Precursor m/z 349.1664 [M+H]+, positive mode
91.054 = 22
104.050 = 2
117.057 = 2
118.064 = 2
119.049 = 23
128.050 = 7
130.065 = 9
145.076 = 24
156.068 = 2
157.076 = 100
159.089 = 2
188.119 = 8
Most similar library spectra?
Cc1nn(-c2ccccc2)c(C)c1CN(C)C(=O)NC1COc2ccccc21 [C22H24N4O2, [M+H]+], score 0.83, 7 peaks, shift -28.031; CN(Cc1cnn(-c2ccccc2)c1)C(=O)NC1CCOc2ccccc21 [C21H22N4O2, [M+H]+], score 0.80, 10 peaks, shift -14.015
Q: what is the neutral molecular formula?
C20H20N4O2
Tentative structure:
CN(Cc1cnn(-c2ccccc2)c1)C(=O)NC1COc2ccccc21
Name:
1-(2,3-dihydro-1-benzofuran-3-yl)-3-methyl-3-[(1-phenyl-1H-pyrazol-4-yl)methyl]urea
Which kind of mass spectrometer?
Bruker timsTOF Pro 2
CE:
40 eV
Collision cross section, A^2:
190.9
